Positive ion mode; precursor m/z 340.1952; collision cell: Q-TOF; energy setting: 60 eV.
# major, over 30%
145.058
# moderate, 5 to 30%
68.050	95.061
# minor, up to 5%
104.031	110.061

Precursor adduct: [M+H]+. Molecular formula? C16H23F2N5O. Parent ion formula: C16H24F2N5O+. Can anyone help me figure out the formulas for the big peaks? 145.058 C6H7F2N2+; 68.050 C4H6N+. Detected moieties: tertiary amine, piperazine, pyrazole. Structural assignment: Cc1noc(C)c1CN1CCN(Cc2cn(C)nc2C(F)F)CC1.
